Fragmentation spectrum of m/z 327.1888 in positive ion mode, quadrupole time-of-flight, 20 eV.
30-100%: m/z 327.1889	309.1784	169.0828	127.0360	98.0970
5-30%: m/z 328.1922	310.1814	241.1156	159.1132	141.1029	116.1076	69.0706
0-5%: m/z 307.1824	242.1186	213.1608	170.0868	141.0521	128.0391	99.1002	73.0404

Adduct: [M+H]+
Formula: C17H24F2N2O2
Smiles: C1(C(C)(C)O)CN(C(=O)NC(c2ccc(F)cc2F)C(C)C)C1
